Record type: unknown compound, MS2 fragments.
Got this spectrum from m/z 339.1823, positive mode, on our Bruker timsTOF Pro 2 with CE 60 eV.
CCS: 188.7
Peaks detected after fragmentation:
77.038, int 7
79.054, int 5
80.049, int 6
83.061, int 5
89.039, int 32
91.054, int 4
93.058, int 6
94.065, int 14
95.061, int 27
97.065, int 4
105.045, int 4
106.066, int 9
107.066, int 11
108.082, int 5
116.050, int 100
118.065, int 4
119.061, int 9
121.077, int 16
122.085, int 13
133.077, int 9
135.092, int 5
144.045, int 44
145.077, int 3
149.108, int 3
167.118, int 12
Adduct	[M+H]+
Neutral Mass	338.1743
Precursor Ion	C19H23N4O2+
Formula	C19H22N4O2
Rdbe	11
Smiles	Cc1cc(C#N)ccc1C(=O)NCC1CCCOC1c1ccnn1C
